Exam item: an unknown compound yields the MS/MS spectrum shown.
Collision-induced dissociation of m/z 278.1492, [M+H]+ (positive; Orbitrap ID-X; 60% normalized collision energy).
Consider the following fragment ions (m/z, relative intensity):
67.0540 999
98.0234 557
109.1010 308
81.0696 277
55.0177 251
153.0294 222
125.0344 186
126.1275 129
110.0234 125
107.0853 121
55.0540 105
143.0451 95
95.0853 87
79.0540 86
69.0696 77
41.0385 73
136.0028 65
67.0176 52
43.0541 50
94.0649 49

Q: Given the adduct [M+H]+, what is the neutral mass? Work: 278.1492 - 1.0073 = 277.1419 Da.
Of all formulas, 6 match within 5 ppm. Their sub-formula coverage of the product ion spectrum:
C9H20ClN7O +0.5 ppm, 68%
C8H20N7O2P +1.1 ppm, 90%
C12H21F2N3S -1.8 ppm, 70%
C14H19N3O3 -2.6 ppm, 100%
m/z 153.0294 unexplained by C8H20N7O2P; explained by C14H19N3O3 as C6H5N2O3+.
Fragment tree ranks C14H19N3O3 first (-2.6 ppm, RDBE 7).
Explaining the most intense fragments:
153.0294 C6H5N2O3+, loss of C8H15N
126.1275 C8H16N+, loss of C6H4N2O3
125.0344 C5H5N2O2+, loss of C9H15NO
109.1010 C8H13+, loss of C6H7N3O3
81.0696 C6H9+, loss of C8H11N3O3
67.0540 C5H7+, loss of C9H13N3O3
55.0177 C3H3O+, loss of C11H17N3O2
Observed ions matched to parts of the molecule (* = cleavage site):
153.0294 *C(=O)Cc1cc(=O)[nH]c(=O)[nH]1
126.1275 *N1CC2CC(C)(C)C2C1
125.0344 *Cc1cc(=O)[nH]c(=O)[nH]1
109.1010 *CC1CC(C)(C)C1C*
Confirmed: CC1(C)CC2CN(C(=O)Cc3cc(=O)[nH]c(=O)[nH]3)CC21 (C14H19N3O3).
